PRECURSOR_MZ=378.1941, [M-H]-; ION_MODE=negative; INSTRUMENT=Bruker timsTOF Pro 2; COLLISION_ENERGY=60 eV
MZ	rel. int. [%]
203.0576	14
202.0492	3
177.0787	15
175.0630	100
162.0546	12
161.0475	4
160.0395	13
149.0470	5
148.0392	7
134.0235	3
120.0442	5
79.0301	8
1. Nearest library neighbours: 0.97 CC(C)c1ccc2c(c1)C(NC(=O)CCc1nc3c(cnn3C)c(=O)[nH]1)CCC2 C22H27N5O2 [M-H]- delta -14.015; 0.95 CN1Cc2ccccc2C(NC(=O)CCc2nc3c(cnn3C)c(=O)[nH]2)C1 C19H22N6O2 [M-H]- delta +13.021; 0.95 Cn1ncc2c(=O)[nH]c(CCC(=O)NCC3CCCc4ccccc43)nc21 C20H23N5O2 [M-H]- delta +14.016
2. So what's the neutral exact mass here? 379.2008
3. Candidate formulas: C21H25N5O2 (+1.5 ppm), C19H24F3N5 (+7.9 ppm), C16H23F2N9 (-8.1 ppm); 43 CHNOPSFCl formulas within 10 ppm
4. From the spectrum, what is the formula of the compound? C21H25N5O2
5. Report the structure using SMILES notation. Cn1ncc2c(=O)[nH]c(CCC(=O)NC3CCC(C)(C)c4ccccc43)nc21
